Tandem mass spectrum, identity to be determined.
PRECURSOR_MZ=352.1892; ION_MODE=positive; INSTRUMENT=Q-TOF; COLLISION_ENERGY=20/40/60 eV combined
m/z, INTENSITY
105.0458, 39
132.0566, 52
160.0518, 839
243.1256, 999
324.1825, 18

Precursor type [M+H]+; M(neutral) = 352.1892 - 1.0073 = 351.1819 Da.
Candidate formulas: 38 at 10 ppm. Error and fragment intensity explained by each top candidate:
C15H22FN7O2 +0.1 ppm, 100%
C16H26N5O2P -1.4 ppm, 100%
C17H26ClN5O -1.9 ppm, 100%
C18H21N7O +3.3 ppm, 100%
C17H25N3O5 +7.1 ppm, 100%
Both C18H21N7O and C17H25N3O5 account for the product ions equally. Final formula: C18H21N7O (+3.3 ppm, RDBE 12).
Sub-formulas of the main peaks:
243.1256 C13H15N4O+, loss of C5H7N3
160.0518 C8H6N3O+, loss of C10H16N4
132.0566 C7H6N3+, loss of C11H16N4O
105.0458 C6H5N2+, loss of C12H17N5O
Q: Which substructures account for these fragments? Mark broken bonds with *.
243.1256 *CC1CCCN1C(=O)c1cnn2ccc(C)nc12
160.0518 *C(=O)c1cnn2ccc(C)nc12
132.0566 *c1cnn2ccc(C)nc12
So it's Cc1ccn2ncc(C(=O)N3CCCC3Cn3cc(C4CC4)nn3)c2n1, which fits C18H21N7O.
